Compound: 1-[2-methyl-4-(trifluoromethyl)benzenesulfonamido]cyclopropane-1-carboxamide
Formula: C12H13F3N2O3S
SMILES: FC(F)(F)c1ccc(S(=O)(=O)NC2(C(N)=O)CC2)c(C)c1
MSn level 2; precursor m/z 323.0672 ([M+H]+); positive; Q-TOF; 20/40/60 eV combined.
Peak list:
278.0467/100%  214.0849/6%  212.0695/4%  198.0531/4%  194.0788/26%  187.0737/2%  179.0678/4%  173.0580/88%  159.0427/24%  154.0597/10%  153.0521/7%  144.0818/3%  133.0455/12%  127.0364/3%  123.0612/3%  109.0457/15%
Collision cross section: 168.0
